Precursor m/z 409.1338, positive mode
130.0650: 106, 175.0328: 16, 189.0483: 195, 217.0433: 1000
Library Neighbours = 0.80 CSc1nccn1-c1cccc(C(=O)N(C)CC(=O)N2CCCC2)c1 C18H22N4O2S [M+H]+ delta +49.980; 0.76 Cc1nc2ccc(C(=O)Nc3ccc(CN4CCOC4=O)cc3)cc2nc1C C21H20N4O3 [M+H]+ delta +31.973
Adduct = [M+H]+
Neutral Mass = 408.1256
Formula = C21H20N4O3S
Fragments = 217.0433 C11H9N2OS+; 189.0483 C10H9N2S+
Groups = methoxy; thioether; benzene ring; imidazole
Smiles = CCOc1ccc(-c2noc(CSc3nccn3-c3ccccc3)n2)cc1OC
Instrument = Orbitrap ID-X
Collision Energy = NCE 30
